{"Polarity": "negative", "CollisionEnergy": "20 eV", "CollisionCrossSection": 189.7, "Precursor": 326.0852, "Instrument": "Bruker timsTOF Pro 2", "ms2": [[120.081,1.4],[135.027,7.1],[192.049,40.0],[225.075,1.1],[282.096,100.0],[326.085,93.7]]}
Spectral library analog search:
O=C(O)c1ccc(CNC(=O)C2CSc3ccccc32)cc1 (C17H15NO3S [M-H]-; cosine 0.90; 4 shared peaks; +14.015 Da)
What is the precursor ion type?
[M-H]-
What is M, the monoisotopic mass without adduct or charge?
327.0929
Candidate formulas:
C13H18ClN5OS (+1.3 ppm), C18H17NO3S (-1.3 ppm), C13H20F3NOS2 (-4.2 ppm), C10H16ClF2N5O3 (+4.6 ppm), C19H15F2NS (+9.6 ppm); 64 CHNOPSFCl formulas within 10 ppm
Empirical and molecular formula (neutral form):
C18H17NO3S
Predicted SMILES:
CN(Cc1ccc(C(=O)O)cc1)C(=O)C1CSc2ccccc21
